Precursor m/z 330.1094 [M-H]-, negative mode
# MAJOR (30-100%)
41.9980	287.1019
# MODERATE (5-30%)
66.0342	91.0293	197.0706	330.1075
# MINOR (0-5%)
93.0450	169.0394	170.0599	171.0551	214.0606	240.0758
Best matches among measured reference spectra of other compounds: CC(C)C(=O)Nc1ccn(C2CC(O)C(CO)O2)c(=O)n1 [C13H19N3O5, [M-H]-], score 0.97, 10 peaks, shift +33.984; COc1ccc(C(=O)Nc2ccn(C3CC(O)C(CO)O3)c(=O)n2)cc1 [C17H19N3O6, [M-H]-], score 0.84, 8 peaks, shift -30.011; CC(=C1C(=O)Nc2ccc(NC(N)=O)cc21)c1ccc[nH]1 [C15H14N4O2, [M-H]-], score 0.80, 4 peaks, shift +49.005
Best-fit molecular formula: C16H17N3O5
Peak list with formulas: 41.9980 CNO-
Single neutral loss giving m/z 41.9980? C15H16N2O4
Can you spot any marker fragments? 41.9980 = cyanate
Class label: Pyrimidine 2-deoxyribonucleosides
Report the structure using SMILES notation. O=C(Nc1ccn(C2CC(O)C(CO)O2)c(=O)n1)c1ccccc1
Exam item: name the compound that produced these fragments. N4-Benzoyl-2'-deoxycytidine
Which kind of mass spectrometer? Orbitrap ID-X
CE: stepped or merged NCE 20/30/60
